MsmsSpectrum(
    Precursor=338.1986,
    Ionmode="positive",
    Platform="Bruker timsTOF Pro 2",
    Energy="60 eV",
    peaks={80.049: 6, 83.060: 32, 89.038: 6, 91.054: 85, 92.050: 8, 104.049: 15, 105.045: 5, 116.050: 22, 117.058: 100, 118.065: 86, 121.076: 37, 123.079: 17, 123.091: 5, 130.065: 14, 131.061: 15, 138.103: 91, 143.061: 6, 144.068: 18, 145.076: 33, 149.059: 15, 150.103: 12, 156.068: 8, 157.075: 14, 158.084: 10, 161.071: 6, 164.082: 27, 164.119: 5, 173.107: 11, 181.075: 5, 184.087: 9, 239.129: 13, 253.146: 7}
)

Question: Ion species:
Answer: [M+H]+
Question: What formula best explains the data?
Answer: C19H23N5O
Question: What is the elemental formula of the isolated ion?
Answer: C19H24N5O+
Question: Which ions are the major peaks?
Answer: 138.103 C7H12N3+, 118.065 C8H8N+, 117.058 C8H7N+
Question: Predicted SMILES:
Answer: CCc1nc(C)cc(NC2CC(=O)N(C3CC3)C2c2cccnc2)n1
